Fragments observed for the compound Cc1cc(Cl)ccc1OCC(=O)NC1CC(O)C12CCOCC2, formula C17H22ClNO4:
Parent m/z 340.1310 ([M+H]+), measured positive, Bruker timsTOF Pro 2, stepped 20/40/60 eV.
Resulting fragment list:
**30-100%** 340.1315 [C17H23ClNO4+]	200.0476 [C9H11ClNO2+]	155.0262 [C8H8ClO+]	125.0156 [C7H6Cl+]	123.0808 [C8H11O+]	105.0702 [C8H9+]	93.0701 [C7H9+]	77.0386 [C6H5+]
